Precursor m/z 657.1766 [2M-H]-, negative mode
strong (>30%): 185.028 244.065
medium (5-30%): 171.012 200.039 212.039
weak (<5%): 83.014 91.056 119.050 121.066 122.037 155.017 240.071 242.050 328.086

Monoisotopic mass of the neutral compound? 329.0933
Best-fit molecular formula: C14H19NO6S
Which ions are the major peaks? 244.065 C10H14NO4S-; 242.050 C10H12NO4S-; 212.039 C9H10NO3S-; 200.039 C8H10NO3S-; 185.028 C8H9O3S-; 171.012 C7H7O3S-; 155.017 C7H7O2S-; 121.066 C8H9O-
What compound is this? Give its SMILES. COc1ccc(C)cc1S(=O)(=O)N1CCOC(CC(=O)O)C1
MS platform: Bruker timsTOF Pro 2
Collision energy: 60 eV
CCS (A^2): 238.4
